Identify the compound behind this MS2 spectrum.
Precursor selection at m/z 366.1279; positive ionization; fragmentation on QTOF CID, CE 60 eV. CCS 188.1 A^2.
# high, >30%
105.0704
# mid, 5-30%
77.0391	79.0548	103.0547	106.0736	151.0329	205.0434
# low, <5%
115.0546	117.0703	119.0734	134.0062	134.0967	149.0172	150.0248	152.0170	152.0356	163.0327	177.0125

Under [M+H]+, neutral M equals 366.1279 - 1.0073 = 365.1206 Da.
My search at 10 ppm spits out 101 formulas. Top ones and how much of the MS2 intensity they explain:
C14H18F3N3O5 +2.1 ppm, 100%
C20H19N3O2S +2.3 ppm, 100%
C12H15N9O5 +2.8 ppm, 100%
Coverage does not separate C20H19N3O2S from C12H15N9O5; the formula is C20H19N3O2S (+2.3 ppm, RDBE 13).
Diagnostic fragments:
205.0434 C10H9N2OS+, loss of C10H11NO
151.0329 C7H7N2S+, loss of C13H13NO2
105.0704 C8H9+, loss of C12H11N3O2S
103.0547 C8H7+, loss of C12H13N3O2S
79.0548 C6H7+, loss of C14H13N3O2S
77.0391 C6H5+, loss of C14H15N3O2S; phenyl
Structural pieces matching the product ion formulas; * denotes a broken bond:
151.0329 *Nc1ccc2scnc2c1
105.0704 *CCc1ccccc1
103.0547 *CCc1ccccc1
79.0548 *c1ccccc1
Everything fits N-(1,3-benzothiazol-5-yl)-5-oxo-1-(2-phenylethyl)pyrrolidine-3-carboxamide, C20H19N3O2S, SMILES O=C(Nc1ccc2scnc2c1)C1CC(=O)N(CCc2ccccc2)C1.
